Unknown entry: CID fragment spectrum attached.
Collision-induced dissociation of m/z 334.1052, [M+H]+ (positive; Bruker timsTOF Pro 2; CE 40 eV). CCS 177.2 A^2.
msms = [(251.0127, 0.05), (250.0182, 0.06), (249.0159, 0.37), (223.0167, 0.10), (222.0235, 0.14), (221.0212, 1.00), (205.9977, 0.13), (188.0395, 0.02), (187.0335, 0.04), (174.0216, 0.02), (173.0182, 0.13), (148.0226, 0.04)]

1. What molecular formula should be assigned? C16H19N3OS2
2. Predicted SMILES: CCN(C(=O)CSc1ncnc2sc3c(c12)CCC3)C1CC1
